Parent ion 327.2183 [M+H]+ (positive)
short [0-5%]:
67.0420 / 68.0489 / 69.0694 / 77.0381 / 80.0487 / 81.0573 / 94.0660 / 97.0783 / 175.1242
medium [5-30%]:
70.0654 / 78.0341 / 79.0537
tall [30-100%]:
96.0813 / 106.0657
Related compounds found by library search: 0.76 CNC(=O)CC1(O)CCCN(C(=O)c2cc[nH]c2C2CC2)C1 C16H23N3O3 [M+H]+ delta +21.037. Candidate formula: C19H26N4O. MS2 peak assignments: 106.0657 C7H8N+; 96.0813 C6H10N+; 79.0537 C6H7+; 78.0341 C5H4N+; 70.0654 C4H8N+. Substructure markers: 70.0654 = pyrrolinium (proline/pyrrolidine immonium). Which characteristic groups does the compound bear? tertiary amine, pyridine, pyrrolidine. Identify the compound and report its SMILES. CC(c1ccccn1)N1CCC(Oc2ccnc(CN(C)C)c2)C1. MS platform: Bruker timsTOF Pro 2. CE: 60 eV. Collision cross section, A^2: 179.1.
